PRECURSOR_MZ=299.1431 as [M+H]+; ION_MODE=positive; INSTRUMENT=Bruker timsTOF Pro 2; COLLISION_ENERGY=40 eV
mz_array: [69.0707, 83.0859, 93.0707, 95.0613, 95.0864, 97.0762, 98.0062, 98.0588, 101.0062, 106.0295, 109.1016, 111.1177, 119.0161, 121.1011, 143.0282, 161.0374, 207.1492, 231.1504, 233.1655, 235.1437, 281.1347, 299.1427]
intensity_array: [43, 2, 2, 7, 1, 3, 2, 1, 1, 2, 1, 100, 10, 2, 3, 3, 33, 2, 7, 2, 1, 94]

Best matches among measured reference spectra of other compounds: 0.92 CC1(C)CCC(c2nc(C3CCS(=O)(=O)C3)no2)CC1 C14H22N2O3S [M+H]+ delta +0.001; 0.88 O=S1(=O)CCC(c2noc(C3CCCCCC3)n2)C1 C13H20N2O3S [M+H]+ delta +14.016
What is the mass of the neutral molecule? 298.1351
Possible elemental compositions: C12H16F2N6O (+1.5 ppm), C14H22N2O3S (+2.4 ppm), C13H27ClO3S (-3.8 ppm), C8H23N6O2PS (+5.8 ppm); 31 CHNOPSFCl formulas within 10 ppm
Candidate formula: C14H22N2O3S
For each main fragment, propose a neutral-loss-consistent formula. 233.1655 C14H21N2O+; 207.1492 C12H19N2O+; 143.0282 C5H7N2OS+; 119.0161 C4H7O2S+; 111.1177 C8H15+; 97.0762 C5H9N2+; 95.0613 C5H7N2+; 69.0707 C5H9+
From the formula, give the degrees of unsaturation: 5
Molecular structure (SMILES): O=S1(=O)CCC(c2noc(C3CC(C)CC(C)C3)n2)C1
